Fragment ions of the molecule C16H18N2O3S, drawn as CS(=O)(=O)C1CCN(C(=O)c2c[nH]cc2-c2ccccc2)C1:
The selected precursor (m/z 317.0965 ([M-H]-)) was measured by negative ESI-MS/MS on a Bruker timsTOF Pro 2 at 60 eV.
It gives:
63.9621 (224, O2S-), 78.9860 (603, CH3O2S-), 115.0548 (38), 140.0502 (650, C10H6N-), 141.0577 (237), 142.0660 (999, C10H8N-), 167.0616 (75, C11H7N2-), 168.0451 (162, C11H6NO-), 169.0522 (167, C11H7NO-), 170.0608 (210, C11H8NO-), 181.0523 (54, C12H7NO-), 183.0565 (170, C11H7N2O-), 195.0557 (65, C12H7N2O-), 197.0716 (73, C12H9N2O-), 209.0702 (82, C13H9N2O-), 237.1033 (577, C15H13N2O-)
CCS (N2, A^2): 171.5
